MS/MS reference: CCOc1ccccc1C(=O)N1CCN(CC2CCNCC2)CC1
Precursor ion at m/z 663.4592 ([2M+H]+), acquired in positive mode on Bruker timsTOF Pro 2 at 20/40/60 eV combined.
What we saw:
98.098 100
121.006 8
207.081 8
Ion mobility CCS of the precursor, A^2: 261.7
